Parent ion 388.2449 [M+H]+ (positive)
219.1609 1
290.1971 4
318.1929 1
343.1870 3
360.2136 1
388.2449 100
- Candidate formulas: C19H29N7O2 (-1.7 ppm), C21H38ClNOS (+3.5 ppm), C12H34FN9S2 (+3.5 ppm), C27H30FN (+3.6 ppm), C14H32F3N7S (-4.1 ppm); 21 CHNOPSFCl formulas within 5 ppm
- Neutral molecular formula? C19H29N7O2
- Which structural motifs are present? amide; tertiary amine; pyrrolidine; pyrimidine
- Top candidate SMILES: CCc1noc(CN(C)C(=O)c2nc(C)c(C)c(N3CCC(N(C)C)C3)n2)n1
- MS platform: Orbitrap ID-X
- Which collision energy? NCE 20
